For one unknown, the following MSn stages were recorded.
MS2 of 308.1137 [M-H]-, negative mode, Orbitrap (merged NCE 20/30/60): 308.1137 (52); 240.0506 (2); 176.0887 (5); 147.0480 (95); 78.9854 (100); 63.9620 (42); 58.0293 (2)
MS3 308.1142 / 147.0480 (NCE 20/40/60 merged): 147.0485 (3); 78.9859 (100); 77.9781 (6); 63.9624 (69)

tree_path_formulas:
C13H20F2NO3S-, minus C7H9F2NO gives C6H11O2S-
1. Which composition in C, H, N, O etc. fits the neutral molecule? C13H21F2NO3S
2. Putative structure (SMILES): O=C(CS(=O)(=O)C1CCCC1)NC1CCC(F)(F)CC1
